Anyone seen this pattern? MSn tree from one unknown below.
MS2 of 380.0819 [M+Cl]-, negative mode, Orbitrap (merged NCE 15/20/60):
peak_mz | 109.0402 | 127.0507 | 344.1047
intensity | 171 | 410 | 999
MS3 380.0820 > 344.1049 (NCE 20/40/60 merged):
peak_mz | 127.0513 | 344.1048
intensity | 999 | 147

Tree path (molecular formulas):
C17H16ClFN3O4- -(ClH)-> C17H15FN3O4-
Q: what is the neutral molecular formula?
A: C17H16FN3O4
Q: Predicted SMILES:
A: O=C1CCC(NC(=O)CCc2ncc(-c3ccc(F)cc3)o2)C(=O)N1
